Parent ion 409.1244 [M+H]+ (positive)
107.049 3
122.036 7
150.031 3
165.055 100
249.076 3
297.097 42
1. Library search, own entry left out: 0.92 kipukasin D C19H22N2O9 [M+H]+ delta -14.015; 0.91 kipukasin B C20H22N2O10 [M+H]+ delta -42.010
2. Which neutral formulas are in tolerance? C18H20N2O9 (+0.6 ppm), C19H24N2O4S2 (-1.5 ppm), C19H18F6O3 (+2.7 ppm), C15H12F4N10 (-2.8 ppm); 100 CHNOPSFCl formulas within 5 ppm
3. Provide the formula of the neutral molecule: C18H20N2O9
4. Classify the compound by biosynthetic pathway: Carbohydrates / Nucleosides
5. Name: Kipukasin H
6. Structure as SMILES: COc1cc(O)cc(C)c1C(=O)OC1C(O)C(CO)OC1n1ccc(=O)[nH]c1=O
7. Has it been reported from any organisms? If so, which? Aspergillus versicolor
8. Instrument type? Orbitrap ID-X
9. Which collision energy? merged NCE 15/20/60
